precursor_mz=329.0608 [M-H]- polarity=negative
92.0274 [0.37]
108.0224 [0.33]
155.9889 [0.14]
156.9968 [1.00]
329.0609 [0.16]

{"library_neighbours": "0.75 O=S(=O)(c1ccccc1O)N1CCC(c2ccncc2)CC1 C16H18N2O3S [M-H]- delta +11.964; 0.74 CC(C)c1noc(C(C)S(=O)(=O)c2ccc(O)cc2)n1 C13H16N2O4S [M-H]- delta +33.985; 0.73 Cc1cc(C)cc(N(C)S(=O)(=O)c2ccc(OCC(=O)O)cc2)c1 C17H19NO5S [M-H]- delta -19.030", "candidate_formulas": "C16H14N2O4S (+2.0 ppm), C12H13F2N4O3P (-3.8 ppm), C18H15ClO4 (+6.6 ppm); 93 CHNOPSFCl formulas within 10 ppm", "formula": "C16H14N2O4S", "fragments": "156.9968 C6H5O3S-; 155.9889 C6H4O3S-; 92.0274 C6H4O-", "smiles": "c1ccccc1Cc1nnc(CS(=O)(=O)c2ccc(O)cc2)o1", "instrument": "Bruker timsTOF Pro 2", "collision_energy": "20/40/60 eV combined", "ccs": "169.7"}
